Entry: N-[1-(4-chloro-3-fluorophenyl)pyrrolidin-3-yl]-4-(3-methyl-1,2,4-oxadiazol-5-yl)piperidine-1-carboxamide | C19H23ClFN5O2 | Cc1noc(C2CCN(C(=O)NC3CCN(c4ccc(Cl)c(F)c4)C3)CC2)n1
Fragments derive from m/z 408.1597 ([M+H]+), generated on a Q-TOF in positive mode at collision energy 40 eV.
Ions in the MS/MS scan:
84.081 6 C5H10N+
94.066 6
110.061 4
112.076 9 C6H10NO+
123.092 7 C7H11N2+
151.087 28 C8H11N2O+
156.002 8 C7H4ClFN+
168.114 42 C8H14N3O+
194.093 52 C9H12N3O2+
196.033 17 C10H8ClFN+
198.048 91 C10H10ClFN+
213.023 21 C9H7ClFN2O+
241.054 100 C11H11ClFN2O+
